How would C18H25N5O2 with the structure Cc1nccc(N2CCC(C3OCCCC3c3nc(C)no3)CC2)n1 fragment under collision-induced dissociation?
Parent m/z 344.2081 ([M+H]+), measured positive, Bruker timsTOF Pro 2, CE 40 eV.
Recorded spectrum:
{110.072, 14%} = C5H8N3+
{122.072, 55%} = C6H8N3+
{135.080, 7%} = C9H11O+
{136.088, 12%} = C7H10N3+
{148.088, 9%} = C8H10N3+
{161.097, 7%}
{174.103, 17%} = C10H12N3+
{176.119, 15%} = C10H14N3+
{188.119, 30%} = C11H14N3+
{206.130, 17%} = C11H16N3O+
{216.151, 8%} = C13H18N3+
{230.166, 17%} = C14H20N3+
{232.145, 30%} = C13H18N3O+
{260.140, 18%}
{260.177, 19%} = C15H22N3O+
{270.161, 7%}
{287.187, 34%}
{288.171, 62%}
{303.182, 54%}
{344.209, 100%} = C18H26N5O2+
